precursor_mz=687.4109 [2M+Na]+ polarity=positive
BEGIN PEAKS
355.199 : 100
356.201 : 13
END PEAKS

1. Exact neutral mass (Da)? 332.2100
2. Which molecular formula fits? C19H28N2O3
3. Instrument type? Bruker timsTOF Pro 2
4. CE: 60 eV
5. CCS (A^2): 271.6
